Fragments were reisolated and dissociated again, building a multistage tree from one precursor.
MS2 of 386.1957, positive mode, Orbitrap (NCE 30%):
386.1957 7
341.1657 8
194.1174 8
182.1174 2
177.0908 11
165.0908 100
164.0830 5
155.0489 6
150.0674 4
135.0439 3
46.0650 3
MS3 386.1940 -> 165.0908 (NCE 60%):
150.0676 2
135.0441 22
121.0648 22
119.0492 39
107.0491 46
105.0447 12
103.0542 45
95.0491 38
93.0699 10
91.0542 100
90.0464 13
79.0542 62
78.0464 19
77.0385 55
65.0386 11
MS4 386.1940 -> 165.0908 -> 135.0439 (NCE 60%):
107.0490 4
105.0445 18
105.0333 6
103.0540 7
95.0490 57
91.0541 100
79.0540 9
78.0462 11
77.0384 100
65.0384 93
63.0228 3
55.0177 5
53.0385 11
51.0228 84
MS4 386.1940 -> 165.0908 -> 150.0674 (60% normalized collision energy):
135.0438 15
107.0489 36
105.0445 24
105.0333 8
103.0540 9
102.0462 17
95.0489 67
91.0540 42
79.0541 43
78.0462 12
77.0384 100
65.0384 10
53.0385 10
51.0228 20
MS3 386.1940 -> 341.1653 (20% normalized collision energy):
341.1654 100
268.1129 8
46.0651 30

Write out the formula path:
C22H28NO5+ -(C12H15NO3)-> C10H13O2+ -(C2H6)-> C8H7O2+
C22H28NO5+ -(C12H15NO3)-> C10H13O2+ -(CH3)-> C9H10O2+
Ionization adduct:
[M+H]+
Formula:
C22H27NO5
Compound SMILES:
COc1cc(CCNC(=O)COc2cccc3c2OC(C)(C)C3)ccc1OC
